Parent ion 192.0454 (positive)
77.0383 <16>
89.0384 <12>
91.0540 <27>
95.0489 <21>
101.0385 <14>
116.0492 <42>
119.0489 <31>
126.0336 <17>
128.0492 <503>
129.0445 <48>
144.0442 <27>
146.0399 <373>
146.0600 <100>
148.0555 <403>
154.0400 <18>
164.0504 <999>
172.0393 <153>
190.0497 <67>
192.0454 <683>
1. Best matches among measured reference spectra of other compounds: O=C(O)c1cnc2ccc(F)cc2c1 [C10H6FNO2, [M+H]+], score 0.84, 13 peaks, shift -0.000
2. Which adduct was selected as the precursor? [M+H]+
3. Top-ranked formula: C10H6FNO2
4. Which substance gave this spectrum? 8-Fluoroquinoline-3-carboxylic acid
5. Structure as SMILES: O=C(O)c1cnc2c(F)cccc2c1
6. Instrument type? Orbitrap ID-X
7. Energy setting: NCE 45
